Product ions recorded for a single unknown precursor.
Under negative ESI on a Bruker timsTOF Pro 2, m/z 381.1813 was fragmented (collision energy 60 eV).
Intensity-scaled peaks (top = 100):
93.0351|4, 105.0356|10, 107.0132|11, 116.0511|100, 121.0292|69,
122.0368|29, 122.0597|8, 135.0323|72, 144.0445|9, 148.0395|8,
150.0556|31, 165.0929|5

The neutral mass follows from [M-H]- as 381.1813 + 1.0073 = 382.1886 Da.
Mass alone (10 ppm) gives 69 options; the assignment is C22H26N2O4, error -1.8 ppm, RDBE 11.
Annotated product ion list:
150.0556 C8H8NO2-, loss of C14H17NO2
144.0445 C9H6NO-, loss of C13H19NO3
122.0597 C7H8NO-, loss of C15H17NO3
122.0368 C7H6O2-, loss of C15H19N2O2
121.0292 C7H5O2-, loss of C15H20N2O2
116.0511 C8H6N-, loss of C14H19NO4
105.0356 C7H5O-, loss of C15H20N2O3
Parts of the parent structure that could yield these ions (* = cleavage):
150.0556 *NCc1ccc(O*)c(OC)c1
122.0368 *Oc1ccc(*)cc1OC
121.0292 *Oc1ccc(*)cc1OC
116.0511 *C1Cc2ccccc2N1*
The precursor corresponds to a C22H26N2O4 species with structure COc1cc(CNC(=O)C2Cc3ccccc3N2C(C)=O)ccc1OC(C)C.
